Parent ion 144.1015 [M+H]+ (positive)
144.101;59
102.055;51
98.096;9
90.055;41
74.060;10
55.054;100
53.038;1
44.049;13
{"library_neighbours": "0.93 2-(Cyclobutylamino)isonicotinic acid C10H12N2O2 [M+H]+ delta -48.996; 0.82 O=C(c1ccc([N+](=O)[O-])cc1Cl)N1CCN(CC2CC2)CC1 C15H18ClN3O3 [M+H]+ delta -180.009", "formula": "C7H13NO2", "precursor_ion": "C7H14NO2+", "fragments": "102.055 C4H8NO2+, 98.096 C6H12N+, 90.055 C3H8NO2+, 74.060 C3H8NO+, 55.054 C4H7+, 44.049 C2H6N+", "neutral_losses": "CH2O2 (formic acid (or H2O + CO)) to 98.096", "name": "2-[cyclobutyl(methyl)amino]acetic acid", "smiles": "CN(CC(=O)O)C1CCC1", "instrument": "Orbitrap ID-X", "collision_energy": "NCE 20%"}
